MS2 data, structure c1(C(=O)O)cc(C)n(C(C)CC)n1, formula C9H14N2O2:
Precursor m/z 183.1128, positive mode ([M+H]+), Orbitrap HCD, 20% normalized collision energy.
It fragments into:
183.1128 100
127.0500 49
57.0697 12
109.0394 10
165.1022 8
141.0657 3
